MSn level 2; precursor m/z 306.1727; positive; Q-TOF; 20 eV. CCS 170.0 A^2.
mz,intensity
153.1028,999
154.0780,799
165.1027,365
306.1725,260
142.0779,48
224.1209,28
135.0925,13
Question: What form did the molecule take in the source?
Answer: [M+H]+
Question: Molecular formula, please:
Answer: C15H20FN5O
Question: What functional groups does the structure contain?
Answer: pyrazole, pyrimidine, aryl fluoride
Question: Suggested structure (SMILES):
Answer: Cn1cc(C2OCCC2CNc2ncnc(CC)c2F)cn1
Question: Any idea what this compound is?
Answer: rac-6-ethyl-5-fluoro-N-{[(2R,3S)-2-(1-methyl-1H-pyrazol-4-yl)oxolan-3-yl]methyl}pyrimidin-4-amine
